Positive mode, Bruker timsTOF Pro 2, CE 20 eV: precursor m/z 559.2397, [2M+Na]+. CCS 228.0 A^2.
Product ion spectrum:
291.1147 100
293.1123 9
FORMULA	C13H20N2O2S
